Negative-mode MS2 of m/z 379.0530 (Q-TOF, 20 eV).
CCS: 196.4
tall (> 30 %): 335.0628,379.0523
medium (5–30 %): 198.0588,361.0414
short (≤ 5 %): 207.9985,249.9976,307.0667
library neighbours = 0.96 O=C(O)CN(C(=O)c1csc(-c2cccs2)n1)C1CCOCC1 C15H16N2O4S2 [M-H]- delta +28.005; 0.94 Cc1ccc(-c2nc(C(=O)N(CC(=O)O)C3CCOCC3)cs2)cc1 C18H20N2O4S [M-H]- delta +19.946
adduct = [M-H]-
formula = C17H17ClN2O4S
smiles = O=C(O)CN(C(=O)c1csc(-c2ccc(Cl)cc2)n1)C1CCOCC1
